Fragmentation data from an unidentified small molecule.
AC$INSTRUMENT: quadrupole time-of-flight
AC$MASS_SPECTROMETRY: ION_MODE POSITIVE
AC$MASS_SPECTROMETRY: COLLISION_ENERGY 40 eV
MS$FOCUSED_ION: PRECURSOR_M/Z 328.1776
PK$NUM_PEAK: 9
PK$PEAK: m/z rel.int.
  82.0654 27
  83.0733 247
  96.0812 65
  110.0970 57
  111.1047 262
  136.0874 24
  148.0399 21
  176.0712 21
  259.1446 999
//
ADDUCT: [M+H]+
FORMULA: C17H21N5O2
SMILES: COc1cc(C#N)ccc1OCCN1CCCCC1c1nc[nH]n1
